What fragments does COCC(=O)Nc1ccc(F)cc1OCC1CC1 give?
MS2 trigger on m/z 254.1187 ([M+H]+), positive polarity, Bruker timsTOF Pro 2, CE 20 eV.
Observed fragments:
```text
MZ=140.051, y=77
MZ=152.051, y=87
MZ=166.067, y=17
MZ=194.062, y=25
MZ=194.098, y=100
MZ=200.072, y=48
MZ=212.072, y=36
MZ=254.120, y=29
```
Ion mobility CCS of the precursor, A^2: 153.0
